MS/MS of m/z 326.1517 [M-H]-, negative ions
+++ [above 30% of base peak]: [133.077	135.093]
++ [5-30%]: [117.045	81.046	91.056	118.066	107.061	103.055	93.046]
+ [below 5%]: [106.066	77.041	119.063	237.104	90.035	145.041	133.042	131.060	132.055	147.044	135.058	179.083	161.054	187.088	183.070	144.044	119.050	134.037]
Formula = C18H21N3O3
Fragments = 135.093 C8H11N2-; 133.077 C8H9N2-; 118.066 C8H8N-; 117.045 C7H5N2-; 107.061 C6H7N2-; 103.055 C8H7-; 91.056 C7H7-; 81.046 C4H5N2-
Smiles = C1c2c(C(=O)NC(Cc3ccccc3)C(=O)O)cnn2CCC1C
Instrument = Bruker timsTOF Pro 2
Collision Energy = 60 eV
Ccs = 179.1
